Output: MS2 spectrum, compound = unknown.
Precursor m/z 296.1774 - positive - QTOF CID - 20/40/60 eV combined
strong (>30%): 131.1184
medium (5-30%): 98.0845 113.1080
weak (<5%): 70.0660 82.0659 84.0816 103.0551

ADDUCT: [M+H]+
FORMULA: C15H22FN3O2
SMILES: CN1CCN(C(=O)NCCc2ccc(F)cc2)CC1CO
